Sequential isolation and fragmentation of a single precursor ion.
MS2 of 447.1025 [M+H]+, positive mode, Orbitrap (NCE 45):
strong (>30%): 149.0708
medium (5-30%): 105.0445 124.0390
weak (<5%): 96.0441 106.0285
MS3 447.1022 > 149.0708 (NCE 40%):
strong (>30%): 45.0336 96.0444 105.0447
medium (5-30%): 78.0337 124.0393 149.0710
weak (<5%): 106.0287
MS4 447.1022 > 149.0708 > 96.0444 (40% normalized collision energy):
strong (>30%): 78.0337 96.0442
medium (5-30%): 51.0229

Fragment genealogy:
C20H24BrN4O3+ -(C12H15BrN2O2)-> C8H9N2O+ -(C3H3N)-> C5H6NO+
Q: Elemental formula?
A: C20H23BrN4O3
Q: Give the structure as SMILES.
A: O=C(NCCN1CCN(C(=O)COc2ccc(Br)cc2)CC1)c1ccccn1
